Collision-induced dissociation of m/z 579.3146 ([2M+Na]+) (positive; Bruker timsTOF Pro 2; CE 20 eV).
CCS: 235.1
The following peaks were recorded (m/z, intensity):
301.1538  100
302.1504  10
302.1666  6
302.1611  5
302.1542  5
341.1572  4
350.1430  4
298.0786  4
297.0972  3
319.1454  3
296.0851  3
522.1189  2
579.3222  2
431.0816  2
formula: C15H22N2O3
